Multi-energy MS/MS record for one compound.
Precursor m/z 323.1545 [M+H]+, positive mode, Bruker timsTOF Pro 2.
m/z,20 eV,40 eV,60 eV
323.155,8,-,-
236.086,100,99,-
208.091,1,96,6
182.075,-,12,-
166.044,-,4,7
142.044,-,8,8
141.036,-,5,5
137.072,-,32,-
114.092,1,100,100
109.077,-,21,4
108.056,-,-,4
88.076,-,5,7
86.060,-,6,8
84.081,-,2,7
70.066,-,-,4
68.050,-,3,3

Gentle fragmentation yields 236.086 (C11H14N3OS+) as the main ion, while stronger fragmentation makes 114.092 (C6H12NO+) the main ion.
1. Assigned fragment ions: 236.086 C11H14N3OS+; 208.091 C10H14N3S+; 182.075 C8H12N3S+; 114.092 C6H12NO+
2. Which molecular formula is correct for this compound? C15H22N4O2S
3. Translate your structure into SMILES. CC(Sc1nnc(C2CC2)n1C1CC1)C(=O)N1CCOCC1
